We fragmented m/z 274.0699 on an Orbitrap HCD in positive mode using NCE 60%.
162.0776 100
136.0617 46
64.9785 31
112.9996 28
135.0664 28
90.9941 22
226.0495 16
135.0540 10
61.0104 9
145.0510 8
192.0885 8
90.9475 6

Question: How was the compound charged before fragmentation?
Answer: [M+H]+
Question: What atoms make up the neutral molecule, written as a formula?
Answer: C8H12N5O4P
Question: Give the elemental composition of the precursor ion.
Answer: C8H13N5O4P+
Question: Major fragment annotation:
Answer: 162.0776 C7H8N5+, 136.0617 C5H6N5+, 64.9785 H2O2P+
Question: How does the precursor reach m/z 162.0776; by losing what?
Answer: CH5O4P
Question: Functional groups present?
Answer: imidazole; pyrimidine
Question: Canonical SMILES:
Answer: Nc1ncnc2c1ncn2CCOCP(=O)(O)O
Question: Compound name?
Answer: Adefovir
